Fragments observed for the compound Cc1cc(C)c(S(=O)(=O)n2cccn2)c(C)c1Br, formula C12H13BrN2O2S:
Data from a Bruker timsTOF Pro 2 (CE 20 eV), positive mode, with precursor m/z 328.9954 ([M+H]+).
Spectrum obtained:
Product m/z         int
-----------------------
    260.958          23
    225.002          15
    215.008           2
    196.996         100
    118.079           4
Ion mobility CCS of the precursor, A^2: 161.6
